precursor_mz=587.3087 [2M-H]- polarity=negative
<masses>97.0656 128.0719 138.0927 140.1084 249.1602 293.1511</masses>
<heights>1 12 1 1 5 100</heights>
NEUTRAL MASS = 294.1580
FORMULA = C15H22N2O4
PRECURSOR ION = C30H43N4O8-
FRAGMENTS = 293.1511 C15H21N2O4-; 249.1602 C14H21N2O2-; 128.0719 C6H10NO2-
GROUPS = carboxylic acid, amide
SMILES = c1(C)noc(C)c1CC(C)C(=O)NC1(C(=O)O)CCCC1
INSTRUMENT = Bruker timsTOF Pro 2
COLLISION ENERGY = 20/40/60 eV combined
CCS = 239.4
